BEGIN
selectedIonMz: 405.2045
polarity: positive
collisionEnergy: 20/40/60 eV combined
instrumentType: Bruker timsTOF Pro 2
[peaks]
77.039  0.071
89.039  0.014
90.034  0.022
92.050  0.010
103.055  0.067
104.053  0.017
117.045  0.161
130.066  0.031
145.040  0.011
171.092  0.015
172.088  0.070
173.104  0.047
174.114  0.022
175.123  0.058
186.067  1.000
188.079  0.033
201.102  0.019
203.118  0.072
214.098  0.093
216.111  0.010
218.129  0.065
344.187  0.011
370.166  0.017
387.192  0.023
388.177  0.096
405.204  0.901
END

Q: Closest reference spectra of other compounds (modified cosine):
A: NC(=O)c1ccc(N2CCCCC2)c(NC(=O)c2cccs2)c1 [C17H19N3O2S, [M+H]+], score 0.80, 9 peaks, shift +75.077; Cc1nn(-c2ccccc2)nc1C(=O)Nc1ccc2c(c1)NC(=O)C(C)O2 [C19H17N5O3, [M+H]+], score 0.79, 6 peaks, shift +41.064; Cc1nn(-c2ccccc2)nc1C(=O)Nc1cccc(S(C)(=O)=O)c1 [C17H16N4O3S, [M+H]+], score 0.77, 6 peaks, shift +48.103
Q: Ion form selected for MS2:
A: [M+H]+
Q: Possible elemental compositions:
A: C22H24N6O2 (+2.8 ppm), C17H30FN4O4P (-4.1 ppm), C19H28N6O2S (-5.5 ppm), C21H28N2O6 (+6.2 ppm), C24H25FN4O (-9.9 ppm); 109 CHNOPSFCl formulas within 10 ppm
Q: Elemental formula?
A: C22H24N6O2
Q: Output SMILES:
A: Cc1nn(-c2ccccc2)nc1C(=O)Nc1cc(C(N)=O)ccc1N1CCCCC1
